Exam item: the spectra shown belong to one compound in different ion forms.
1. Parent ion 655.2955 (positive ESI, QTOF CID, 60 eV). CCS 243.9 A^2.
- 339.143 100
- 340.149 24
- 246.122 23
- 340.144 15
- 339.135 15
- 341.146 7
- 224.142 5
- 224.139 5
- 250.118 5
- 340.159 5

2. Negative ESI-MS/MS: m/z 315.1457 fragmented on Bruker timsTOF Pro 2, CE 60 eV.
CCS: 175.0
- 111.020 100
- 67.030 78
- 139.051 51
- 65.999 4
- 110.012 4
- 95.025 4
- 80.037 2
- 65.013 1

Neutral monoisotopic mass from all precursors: 316.1531 from 655.2955 as [2M+Na]+, 316.1530 from 315.1457 as [M-H]-.
Which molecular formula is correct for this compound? C16H20N4O3. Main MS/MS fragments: from the [2M+Na]+ precursor, 339.143 C16H20N4NaO3+, 250.118 C12H16N3O3+, 246.122 C11H17N3NaO2+, 224.139 C11H18N3O2+. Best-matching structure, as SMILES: CCOC(=O)c1cnn(C2CCCN(C(=O)c3ccc[nH]3)C2)c1. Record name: ethyl 1-[1-(1H-pyrrole-2-carbonyl)piperidin-3-yl]-1H-pyrazole-4-carboxylate.
